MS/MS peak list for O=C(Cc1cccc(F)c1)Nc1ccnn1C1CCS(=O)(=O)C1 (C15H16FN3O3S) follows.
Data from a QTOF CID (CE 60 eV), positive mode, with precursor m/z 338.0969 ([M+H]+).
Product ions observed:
109.0452 = 100;
84.0562 = 28;
119.0165 = 19;
83.0299 = 11
CCS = 174.6
